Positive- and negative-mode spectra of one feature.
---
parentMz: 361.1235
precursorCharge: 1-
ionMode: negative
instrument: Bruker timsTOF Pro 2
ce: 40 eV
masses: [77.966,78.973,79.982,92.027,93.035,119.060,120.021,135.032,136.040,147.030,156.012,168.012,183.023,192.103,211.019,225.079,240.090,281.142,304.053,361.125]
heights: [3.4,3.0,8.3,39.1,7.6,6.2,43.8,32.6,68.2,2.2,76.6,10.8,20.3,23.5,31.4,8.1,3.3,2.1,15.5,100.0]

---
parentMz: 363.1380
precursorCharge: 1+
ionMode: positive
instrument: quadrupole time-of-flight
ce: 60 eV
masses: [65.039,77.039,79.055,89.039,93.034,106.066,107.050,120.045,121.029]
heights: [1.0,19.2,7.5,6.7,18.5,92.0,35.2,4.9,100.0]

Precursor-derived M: 362.1308 from 361.1235 as [M-H]-; 362.1307 from 363.1380 as [M+H]+.
formula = C18H22N2O4S
fragments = from the [M+H]+ precursor, 121.029 C7H5O2+; 107.050 C7H7O+; 106.066 C7H8N+; 93.034 C6H5O+; 77.039 C6H5+
smiles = c1cc(S(N)(=O)=O)ccc1CNC(=O)c1ccc(OCC(C)C)cc1
